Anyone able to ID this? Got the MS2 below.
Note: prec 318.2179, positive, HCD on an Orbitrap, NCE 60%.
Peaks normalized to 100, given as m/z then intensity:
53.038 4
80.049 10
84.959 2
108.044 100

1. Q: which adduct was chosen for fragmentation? [M+H]+
2. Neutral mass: 317.2103
3. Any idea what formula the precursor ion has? C18H28N3O2+
4. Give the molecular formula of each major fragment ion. 108.044 C6H6NO+, 80.049 C5H6N+, 53.038 C4H5+
5. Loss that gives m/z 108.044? C12H22N2O
6. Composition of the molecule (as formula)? C18H27N3O2
7. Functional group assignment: amide; tertiary amine; pyridine; pyrrolidine
8. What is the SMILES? CCCOc1ccc(CN2CCC(NC(=O)C3CCC3)C2)cn1
9. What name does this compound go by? N-{1-[(6-PROPOXYPYRIDIN-3-YL)METHYL]PYRROLIDIN-3-YL}CYCLOBUTANECARBOXAMIDE
